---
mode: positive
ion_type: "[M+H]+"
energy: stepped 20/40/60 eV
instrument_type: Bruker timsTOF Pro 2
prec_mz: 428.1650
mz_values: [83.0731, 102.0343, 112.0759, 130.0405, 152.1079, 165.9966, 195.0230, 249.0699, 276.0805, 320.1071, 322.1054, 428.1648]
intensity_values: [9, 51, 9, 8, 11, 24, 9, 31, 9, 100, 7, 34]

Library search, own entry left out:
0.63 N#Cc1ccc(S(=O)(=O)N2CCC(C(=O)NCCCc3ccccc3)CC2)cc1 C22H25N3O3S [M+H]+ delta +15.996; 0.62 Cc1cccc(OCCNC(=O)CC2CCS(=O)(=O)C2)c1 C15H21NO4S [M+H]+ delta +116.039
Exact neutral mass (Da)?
427.1566
Formula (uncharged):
C22H25N3O4S
Unsaturation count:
12
Give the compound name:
1-(4-cyanobenzenesulfonyl)-N-[2-(4-methylphenoxy)ethyl]piperidine-4-carboxamide
Which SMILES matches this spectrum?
Cc1ccc(OCCNC(=O)C2CCN(S(=O)(=O)c3ccc(C#N)cc3)CC2)cc1
